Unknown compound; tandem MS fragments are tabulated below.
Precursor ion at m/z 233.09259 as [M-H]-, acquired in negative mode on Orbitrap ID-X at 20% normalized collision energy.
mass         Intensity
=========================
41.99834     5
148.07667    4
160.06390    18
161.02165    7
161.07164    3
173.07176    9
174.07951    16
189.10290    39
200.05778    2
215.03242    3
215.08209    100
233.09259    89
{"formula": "C12H14N2O3", "smiles": "Cc1nc2onc(C)c2c(C)c1CCC(=O)O"}
